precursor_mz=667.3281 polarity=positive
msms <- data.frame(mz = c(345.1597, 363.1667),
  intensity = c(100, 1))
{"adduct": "[2M+Na]+", "formula": "C17H23FN2O3", "instrument": "Bruker timsTOF Pro 2", "collision_energy": "60 eV", "ccs": "257.4"}
